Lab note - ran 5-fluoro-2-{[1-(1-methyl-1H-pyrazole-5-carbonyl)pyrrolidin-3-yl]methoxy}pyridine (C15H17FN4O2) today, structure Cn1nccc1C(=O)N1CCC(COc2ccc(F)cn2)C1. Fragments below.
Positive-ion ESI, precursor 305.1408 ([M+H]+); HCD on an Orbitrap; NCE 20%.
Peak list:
- Tall: 109.0395	192.1131	223.0879	305.1412
- Medium: 110.0599	179.0979
- Short: 114.0347	138.0661
